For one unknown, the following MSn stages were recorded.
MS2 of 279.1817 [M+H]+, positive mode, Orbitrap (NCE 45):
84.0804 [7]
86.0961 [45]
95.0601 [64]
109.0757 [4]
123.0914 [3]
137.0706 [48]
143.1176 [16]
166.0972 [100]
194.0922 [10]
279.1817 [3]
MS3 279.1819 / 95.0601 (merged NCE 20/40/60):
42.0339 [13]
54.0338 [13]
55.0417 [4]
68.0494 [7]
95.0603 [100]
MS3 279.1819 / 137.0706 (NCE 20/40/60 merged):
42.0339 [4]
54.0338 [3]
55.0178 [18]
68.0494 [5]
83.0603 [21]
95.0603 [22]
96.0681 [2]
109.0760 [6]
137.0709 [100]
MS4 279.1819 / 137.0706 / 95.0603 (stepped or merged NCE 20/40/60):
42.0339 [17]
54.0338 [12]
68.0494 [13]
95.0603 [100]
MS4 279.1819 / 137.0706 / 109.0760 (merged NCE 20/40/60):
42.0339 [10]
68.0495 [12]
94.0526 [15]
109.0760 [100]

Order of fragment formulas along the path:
C14H23N4O2+, minus C9H16N2O2 gives C5H7N2+
C14H23N4O2+, minus C7H14N2O gives C7H9N2O+, minus C2H2O gives C5H7N2+
C14H23N4O2+, minus C7H14N2O gives C7H9N2O+, minus CO gives C6H9N2+
Determine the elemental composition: C14H22N4O2. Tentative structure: Cn1cncc1CCC(=O)NCC(=O)N1CCCCC1.
